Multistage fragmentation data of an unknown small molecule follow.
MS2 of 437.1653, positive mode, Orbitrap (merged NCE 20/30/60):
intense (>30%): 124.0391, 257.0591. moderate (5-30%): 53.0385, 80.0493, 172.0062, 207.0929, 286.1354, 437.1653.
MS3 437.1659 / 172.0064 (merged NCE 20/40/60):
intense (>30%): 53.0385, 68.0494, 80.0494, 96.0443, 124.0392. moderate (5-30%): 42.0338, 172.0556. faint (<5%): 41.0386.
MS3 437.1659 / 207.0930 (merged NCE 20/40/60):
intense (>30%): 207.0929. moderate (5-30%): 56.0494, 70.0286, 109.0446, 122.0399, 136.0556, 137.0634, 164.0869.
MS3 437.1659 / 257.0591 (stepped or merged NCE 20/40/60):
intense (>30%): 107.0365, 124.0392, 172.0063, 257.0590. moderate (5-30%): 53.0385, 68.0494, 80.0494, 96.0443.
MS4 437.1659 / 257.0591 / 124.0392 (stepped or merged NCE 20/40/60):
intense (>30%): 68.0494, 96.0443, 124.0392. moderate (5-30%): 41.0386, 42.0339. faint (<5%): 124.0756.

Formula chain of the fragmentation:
C20H26FN4O4S+, minus C14H20FN3O gives C6H6NO3S+
C20H26FN4O4S+, minus C9H14N2O3S gives C11H12FN2O+
C20H26FN4O4S+, minus C10H13FN2 gives C10H13N2O4S+
1. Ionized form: [M+H]+
2. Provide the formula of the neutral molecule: C20H25FN4O4S
3. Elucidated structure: Cn1cc(S(=O)(=O)N2CCOCC2)cc1C(=O)N1CCN(c2ccc(F)cc2)CC1
4. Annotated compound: 4-({5-[4-(4-FLUOROPHENYL)PIPERAZINE-1-CARBONYL]-1-METHYL-1H-PYRROL-3-YL}SULFONYL)MORPHOLINE
